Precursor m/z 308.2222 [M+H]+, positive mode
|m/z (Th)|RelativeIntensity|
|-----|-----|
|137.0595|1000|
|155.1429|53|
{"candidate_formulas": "C18H29NO3 (+0.6 ppm), C13H30ClN5O (+3.4 ppm), C12H30N5O2P (+3.9 ppm); 6 CHNOPSFCl formulas within 5 ppm", "formula": "C18H29NO3", "fragments": "155.1429 C10H19O+; 137.0595 C8H9O2+", "rdbe": "5", "class": "Benzenoids / Phenols", "name": "n-vanillyldecanamide", "smiles": "CCCCCCCCCC(=O)NCc1ccc(O)c(OC)c1", "instrument": "Orbitrap ID-X", "collision_energy": "20% (normalized)"}
